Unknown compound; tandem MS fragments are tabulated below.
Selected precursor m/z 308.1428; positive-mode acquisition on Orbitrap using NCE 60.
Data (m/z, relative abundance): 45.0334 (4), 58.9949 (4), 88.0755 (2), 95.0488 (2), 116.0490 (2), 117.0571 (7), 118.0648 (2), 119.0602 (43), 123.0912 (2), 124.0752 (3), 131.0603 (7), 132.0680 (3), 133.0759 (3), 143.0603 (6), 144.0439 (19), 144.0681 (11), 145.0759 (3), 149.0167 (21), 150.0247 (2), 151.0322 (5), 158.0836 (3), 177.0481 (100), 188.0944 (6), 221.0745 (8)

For [M+H]+ the neutral molecule weighs 308.1428 - 1.0073 = 307.1355.
5 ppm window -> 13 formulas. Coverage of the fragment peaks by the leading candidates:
C9H20F3N3O5 +0.1 ppm, 50%
C15H21N3O2S +0.2 ppm, 99%
C13H15F2N7 -0.6 ppm, 35%
Fragment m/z 158.0836 (C10H10N2+) is derivable from C15H21N3O2S only; C9H20F3N3O5 lacks the atoms for it.
On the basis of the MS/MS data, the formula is C15H21N3O2S (+0.2 ppm; 7 rings and double bonds).
Candidate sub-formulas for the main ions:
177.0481 C9H9N2S+, loss of C6H13NO2
149.0167 C7H5N2S+, loss of C8H17NO2
144.0681 C9H8N2+, loss of C6H14NO2S
144.0439 C9H6NO+, loss of C6H16N2OS
119.0602 C7H7N2+, loss of C8H15NO2S
Substructures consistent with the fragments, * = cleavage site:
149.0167 *NC(=S)Nc1ccccc1*
Structure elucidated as CCCC(=O)NC(=S)Nc1ccccc1N1CCOCC1; its formula is C15H21N3O2S.
